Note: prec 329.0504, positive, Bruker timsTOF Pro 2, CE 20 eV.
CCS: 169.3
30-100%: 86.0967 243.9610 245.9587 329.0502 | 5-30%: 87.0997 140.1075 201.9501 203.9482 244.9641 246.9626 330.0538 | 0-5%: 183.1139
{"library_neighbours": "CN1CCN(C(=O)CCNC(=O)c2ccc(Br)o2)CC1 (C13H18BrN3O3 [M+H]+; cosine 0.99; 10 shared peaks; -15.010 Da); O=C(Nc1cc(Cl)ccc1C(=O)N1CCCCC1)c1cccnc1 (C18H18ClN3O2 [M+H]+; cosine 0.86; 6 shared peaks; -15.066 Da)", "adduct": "[M+H]+", "neutral_mass": "328.0423", "formula": "C13H17BrN2O3", "fragments": "243.9610 C8H7BrNO3+, 140.1075 C8H14NO+, 86.0967 C5H12N+", "smiles": "C1CCCCN1C(=O)CCNC(=O)c1ccc(Br)o1"}
